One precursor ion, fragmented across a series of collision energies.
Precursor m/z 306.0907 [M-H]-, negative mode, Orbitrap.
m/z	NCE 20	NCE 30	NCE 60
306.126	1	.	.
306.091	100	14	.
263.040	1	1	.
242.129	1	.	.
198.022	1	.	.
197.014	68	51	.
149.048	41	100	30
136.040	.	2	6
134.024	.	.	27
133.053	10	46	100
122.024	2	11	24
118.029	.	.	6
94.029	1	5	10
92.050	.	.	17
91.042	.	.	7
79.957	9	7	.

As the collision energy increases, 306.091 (C14H16N3O3S-) gives way to 133.053 (C8H7NO-) as the dominant ion.
{"fragments": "197.014 C8H7NO3S-, 133.053 C8H7NO-, 92.050 C6H6N-", "formula": "C14H17N3O3S", "smiles": "CCc1nc(C)cn1S(=O)(=O)c1ccc(NC(C)=O)cc1"}
